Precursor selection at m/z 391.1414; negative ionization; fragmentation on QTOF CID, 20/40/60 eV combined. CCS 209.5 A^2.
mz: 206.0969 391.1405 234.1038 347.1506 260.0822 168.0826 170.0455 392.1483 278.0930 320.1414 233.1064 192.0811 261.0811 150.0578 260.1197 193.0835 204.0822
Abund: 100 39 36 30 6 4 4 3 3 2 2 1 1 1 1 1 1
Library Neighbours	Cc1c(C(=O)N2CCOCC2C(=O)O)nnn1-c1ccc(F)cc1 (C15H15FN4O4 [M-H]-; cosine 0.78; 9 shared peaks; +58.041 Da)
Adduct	[M-H]-
Formula	C21H20N4O4
Neutral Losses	CO2 (carbon dioxide) to 347.1506
Rdbe	14
Smiles	Cc1c(C(=O)N2CCOCC2C(=O)O)nnn1-c1ccc(-c2ccccc2)cc1
